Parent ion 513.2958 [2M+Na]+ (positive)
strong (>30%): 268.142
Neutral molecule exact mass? 245.1528. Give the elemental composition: C14H19N3O. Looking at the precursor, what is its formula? C28H38N6NaO2+. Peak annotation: 268.142 C14H19N3NaO+. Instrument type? Bruker timsTOF Pro 2. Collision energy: 40 eV. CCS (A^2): 231.5.
